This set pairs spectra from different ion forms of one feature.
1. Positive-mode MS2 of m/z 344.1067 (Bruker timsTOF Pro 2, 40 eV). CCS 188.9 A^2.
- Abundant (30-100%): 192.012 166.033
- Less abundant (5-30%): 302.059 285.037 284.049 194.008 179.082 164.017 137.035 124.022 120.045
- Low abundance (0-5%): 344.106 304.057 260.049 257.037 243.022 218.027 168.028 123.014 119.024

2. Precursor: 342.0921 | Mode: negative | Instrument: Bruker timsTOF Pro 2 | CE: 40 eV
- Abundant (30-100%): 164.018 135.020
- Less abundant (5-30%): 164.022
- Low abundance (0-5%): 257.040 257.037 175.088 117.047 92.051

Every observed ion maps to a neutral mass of 343.0994 from 344.1067 as [M+H]+; 343.0994 from 342.0921 as [M-H]-.
Q: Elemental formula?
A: C17H17N3O3S
Q: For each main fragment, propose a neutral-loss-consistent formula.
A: from the [M+H]+ precursor, 192.012 C9H6NO2S+; 166.033 C8H8NOS+; 137.035 C6H5N2O2+; 124.022 C6H6NS+; 120.045 C7H6NO+
Q: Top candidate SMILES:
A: CCCn1cc(NC(=O)c2csc(-c3ccc(C)o3)n2)ccc1=O
